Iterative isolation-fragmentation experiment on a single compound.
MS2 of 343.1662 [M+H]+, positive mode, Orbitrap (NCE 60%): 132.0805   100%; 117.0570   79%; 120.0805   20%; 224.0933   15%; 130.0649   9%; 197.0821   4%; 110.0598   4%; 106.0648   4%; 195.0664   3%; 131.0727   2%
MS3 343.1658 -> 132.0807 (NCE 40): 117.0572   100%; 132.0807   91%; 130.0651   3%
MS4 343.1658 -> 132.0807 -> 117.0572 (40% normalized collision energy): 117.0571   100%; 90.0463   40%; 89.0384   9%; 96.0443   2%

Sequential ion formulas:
C20H19N6+ -(C11H9N5)-> C9H10N+ -(CH3)-> C8H7N+
1. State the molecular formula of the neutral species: C20H18N6
2. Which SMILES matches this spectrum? C1(c2ccccn2)CCN(c2ncnc3c2cnn3-c2ccccc2)C1
3. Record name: 2-(1-{1-phenyl-1H-pyrazolo[3,4-d]pyrimidin-4-yl}pyrrolidin-3-yl)pyridine
